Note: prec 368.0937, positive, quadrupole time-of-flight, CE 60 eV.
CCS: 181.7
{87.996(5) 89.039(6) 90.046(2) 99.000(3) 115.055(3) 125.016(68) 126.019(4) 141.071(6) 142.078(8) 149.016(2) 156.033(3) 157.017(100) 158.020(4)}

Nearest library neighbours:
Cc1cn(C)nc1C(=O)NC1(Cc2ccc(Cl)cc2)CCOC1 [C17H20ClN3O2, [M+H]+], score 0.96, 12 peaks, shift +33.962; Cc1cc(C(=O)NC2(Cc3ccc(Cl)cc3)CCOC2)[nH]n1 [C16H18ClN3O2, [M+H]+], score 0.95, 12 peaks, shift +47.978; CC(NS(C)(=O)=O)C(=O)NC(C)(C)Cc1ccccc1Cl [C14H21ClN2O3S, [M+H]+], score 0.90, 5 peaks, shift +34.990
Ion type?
[M+H]+
Anyone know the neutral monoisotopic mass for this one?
367.0854
Candidate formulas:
C10H18ClF4N5OS (+2.0 ppm), C17H19Cl2N3O2 (+2.7 ppm), C20H17NO4S (-3.8 ppm), C8H18ClF3N7O2P (-9.8 ppm); 127 CHNOPSFCl formulas within 10 ppm
Based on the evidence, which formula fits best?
C17H19Cl2N3O2
Tentative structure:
Clc1c(C(=O)NC2(Cc3ccc(Cl)cc3)CCOC2)nn(C)c1C
